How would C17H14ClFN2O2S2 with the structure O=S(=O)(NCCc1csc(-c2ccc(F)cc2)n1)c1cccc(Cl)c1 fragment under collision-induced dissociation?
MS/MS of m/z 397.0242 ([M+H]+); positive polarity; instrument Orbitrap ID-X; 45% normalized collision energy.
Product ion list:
- +++, 30-100%: 85.010 206.043 [C11H9FNS+]
- ++, 5-30%: 174.961 [C6H4ClO2S+] 192.028 [C10H7FNS+] 193.035 194.043 [C10H9FNS+] 219.039 [C11H8FN2S+] 220.046 397.024 [C17H15ClFN2O2S2+]
- +, 0-5%: 44.979 122.040 129.010 139.005 203.988 [C7H7ClNO2S+]
